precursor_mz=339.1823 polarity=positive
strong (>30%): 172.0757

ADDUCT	[M+H]+
NEUTRAL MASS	338.1743
FORMULA	C19H22N4O2
SMILES	CCn1cc(C(=O)N2CCCC(c3nc(C)no3)C2)c2ccccc21
INSTRUMENT	Orbitrap ID-X
COLLISION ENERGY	20% (normalized)
